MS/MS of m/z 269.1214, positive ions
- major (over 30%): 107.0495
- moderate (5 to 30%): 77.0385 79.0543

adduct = [M+H]+
formula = C12H14F2N4O
diagnostic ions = 107.0495 = hydroxybenzyl; 77.0385 = phenyl
smiles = Cc1nc(NCc2ccc(OC(F)F)cc2)n(C)n1
instrument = Bruker timsTOF Pro 2
collision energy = 60 eV
ccs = 156.5
